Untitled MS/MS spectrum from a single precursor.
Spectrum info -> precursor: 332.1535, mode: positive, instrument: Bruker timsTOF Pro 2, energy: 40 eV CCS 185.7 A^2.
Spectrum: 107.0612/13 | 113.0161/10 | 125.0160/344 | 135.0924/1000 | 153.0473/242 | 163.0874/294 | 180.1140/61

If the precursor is [M+H]+, then M = 332.1535 - 1.0073 = 331.1462 Da.
Accurate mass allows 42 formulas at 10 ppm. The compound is C18H22ClN3O (+3.3 ppm, 9 rings plus double bonds).
Key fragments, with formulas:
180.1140 C9H14N3O+, loss of C9H9Cl
163.0874 C9H11N2O+, loss of C9H12ClN
153.0473 C9H10Cl+, loss of C9H13N3O
135.0924 C8H11N2+, loss of C10H12ClNO
125.0160 C7H6Cl+, loss of C11H17N3O; chlorobenzyl
Which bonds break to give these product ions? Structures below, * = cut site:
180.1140 *NC(=O)Cc1n[nH]c2c1CCCC2
163.0874 *C(=O)Cc1n[nH]c2c1CCCC2
153.0473 *C(C)(C)c1cccc(Cl)c1
135.0924 *Cc1n[nH]c2c1CCCC2
Verdict: N-[2-(3-chlorophenyl)propan-2-yl]-2-(4,5,6,7-tetrahydro-1H-indazol-3-yl)acetamide, formula C18H22ClN3O, SMILES CC(C)(NC(=O)Cc1n[nH]c2c1CCCC2)c1cccc(Cl)c1.
